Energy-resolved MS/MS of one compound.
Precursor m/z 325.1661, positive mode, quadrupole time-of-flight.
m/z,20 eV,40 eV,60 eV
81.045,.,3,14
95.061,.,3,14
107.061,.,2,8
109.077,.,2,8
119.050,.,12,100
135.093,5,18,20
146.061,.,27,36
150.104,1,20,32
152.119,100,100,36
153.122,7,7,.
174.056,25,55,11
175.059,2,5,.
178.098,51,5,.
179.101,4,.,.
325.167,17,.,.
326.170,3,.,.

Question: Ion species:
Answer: [M+H]+
Question: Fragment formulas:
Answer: 178.098 C9H12N3O+; 174.056 C10H8NO2+; 152.119 C8H14N3+; 150.104 C8H12N3+; 146.061 C9H8NO+; 135.093 C8H11N2+; 95.061 C5H7N2+; 81.045 C4H5N2+
Question: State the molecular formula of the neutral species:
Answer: C18H20N4O2
Question: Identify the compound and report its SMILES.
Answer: COc1ccc2[nH]c(C(=O)N3CCC(c4ccn[nH]4)CC3)cc2c1
